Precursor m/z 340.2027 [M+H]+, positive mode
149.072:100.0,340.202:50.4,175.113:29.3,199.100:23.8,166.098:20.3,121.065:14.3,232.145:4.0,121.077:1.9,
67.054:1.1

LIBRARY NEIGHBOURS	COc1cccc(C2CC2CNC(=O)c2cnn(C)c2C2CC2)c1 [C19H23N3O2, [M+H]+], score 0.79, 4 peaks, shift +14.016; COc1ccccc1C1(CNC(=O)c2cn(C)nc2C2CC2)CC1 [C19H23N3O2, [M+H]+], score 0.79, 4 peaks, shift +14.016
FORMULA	C20H25N3O2
GROUPS	amide; methoxy; benzene ring; pyrazole
SMILES	COc1ccc(C2(CNC(=O)c3cn(C)nc3C3CC3)CCC2)cc1
INSTRUMENT	Bruker timsTOF Pro 2
COLLISION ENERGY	20 eV
CCS	183.3
